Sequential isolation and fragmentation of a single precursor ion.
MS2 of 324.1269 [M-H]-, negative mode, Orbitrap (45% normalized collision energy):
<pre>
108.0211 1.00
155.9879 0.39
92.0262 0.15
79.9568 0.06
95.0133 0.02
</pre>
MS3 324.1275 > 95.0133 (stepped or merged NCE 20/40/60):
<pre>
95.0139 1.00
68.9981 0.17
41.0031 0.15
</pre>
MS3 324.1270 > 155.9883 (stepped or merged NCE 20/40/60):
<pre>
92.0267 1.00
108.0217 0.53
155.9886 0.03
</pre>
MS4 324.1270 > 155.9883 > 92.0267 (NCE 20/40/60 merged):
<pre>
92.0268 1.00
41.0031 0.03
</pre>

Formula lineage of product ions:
C16H22NO4S- -(C10H18NO)-> C6H4O3S- -(O2S)-> C6H4O-
Chemical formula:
C16H23NO4S
Structure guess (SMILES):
CC1CCC(N(C)C(=O)CS(=O)(=O)c2ccc(O)cc2)CC1
